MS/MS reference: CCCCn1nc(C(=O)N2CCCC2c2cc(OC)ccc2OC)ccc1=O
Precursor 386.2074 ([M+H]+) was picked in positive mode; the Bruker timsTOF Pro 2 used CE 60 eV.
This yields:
91.054	56	C7H7+
95.013	61
121.065	91	C8H9O+
123.019	48	C5H3N2O2+
145.065	58	C10H9O+
160.089	51	C9H10N3+
161.060	100	C10H9O2+
176.083	46	C9H10N3O+
